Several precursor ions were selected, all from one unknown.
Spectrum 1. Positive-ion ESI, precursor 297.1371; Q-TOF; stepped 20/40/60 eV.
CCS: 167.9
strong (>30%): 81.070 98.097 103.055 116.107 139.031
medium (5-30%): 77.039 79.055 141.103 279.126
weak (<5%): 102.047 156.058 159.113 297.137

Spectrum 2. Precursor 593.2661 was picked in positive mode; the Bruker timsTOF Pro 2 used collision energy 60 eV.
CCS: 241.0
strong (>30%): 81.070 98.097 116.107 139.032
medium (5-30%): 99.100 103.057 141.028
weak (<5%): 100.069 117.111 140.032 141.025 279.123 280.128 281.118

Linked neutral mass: 296.1298 from 297.1371 as [M+H]+; 296.1294 from 593.2661 as [2M+H]+
{"formula": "C15H21ClN2O2", "fragments": "from the [2M+H]+ precursor, 139.032 C8H8Cl+; 116.107 C6H14NO+; 98.097 C6H12N+; 81.070 C6H9+", "smiles": "C1CC(O)C(CNC(=O)NC(C)c2ccccc2Cl)C1", "name": "1-[(1R)-1-(2-chlorophenyl)ethyl]-3-{[(1R,2S)-2-hydroxycyclopentyl]methyl}urea"}
